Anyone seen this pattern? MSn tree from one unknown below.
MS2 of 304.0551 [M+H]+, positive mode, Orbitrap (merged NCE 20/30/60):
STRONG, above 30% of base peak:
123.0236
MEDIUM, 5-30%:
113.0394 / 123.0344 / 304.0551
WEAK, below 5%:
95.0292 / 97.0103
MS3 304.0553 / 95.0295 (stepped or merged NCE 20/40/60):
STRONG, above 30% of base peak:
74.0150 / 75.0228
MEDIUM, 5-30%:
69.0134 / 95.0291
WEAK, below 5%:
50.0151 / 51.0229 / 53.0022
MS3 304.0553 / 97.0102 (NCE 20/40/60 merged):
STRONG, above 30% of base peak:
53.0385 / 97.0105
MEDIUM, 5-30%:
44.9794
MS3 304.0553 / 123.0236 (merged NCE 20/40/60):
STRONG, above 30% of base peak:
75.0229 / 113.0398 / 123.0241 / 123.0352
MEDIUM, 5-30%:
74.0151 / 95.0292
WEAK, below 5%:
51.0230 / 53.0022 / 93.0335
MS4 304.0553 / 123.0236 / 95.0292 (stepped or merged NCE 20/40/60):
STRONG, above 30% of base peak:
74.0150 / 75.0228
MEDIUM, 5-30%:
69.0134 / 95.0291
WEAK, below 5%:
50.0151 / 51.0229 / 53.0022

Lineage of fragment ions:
C14H11FN3O2S+, minus C8H7N3O2S gives C6H4F+
C14H11FN3O2S+, minus C9H6FN3O2 gives C5H5S+
C14H11FN3O2S+, minus C7H7N3OS gives C7H4FO+, minus CO gives C6H4F+
formula	C14H10FN3O2S
smiles	O=C(Nc1nnc(Cc2cccs2)o1)c1ccc(F)cc1
